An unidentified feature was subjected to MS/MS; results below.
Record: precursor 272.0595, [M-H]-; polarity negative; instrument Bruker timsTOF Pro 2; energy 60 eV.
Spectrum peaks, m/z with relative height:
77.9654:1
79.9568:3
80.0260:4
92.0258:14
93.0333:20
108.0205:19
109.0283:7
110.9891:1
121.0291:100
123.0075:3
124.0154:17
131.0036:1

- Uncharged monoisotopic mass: 273.0671
- formula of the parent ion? C11H14NO5S-
- Main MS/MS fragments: 121.0291 C7H5O2-, 109.0283 C6H5O2-, 108.0205 C6H4O2-, 93.0333 C6H5O-, 92.0258 C6H4O-
- Annotation, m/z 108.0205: C6H4O2-
- Loss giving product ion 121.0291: C4H9NO3S
- Give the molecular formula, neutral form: C11H15NO5S
- Ring/double-bond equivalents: 5
- Which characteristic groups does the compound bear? phenol, methoxy, sulfonamide, benzene ring
- Can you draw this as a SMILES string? COc1cccc(O)c1S(=O)(=O)NC1CCOC1
- Name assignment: 2-hydroxy-6-methoxy-N-(oxolan-3-yl)benzene-1-sulfonamide
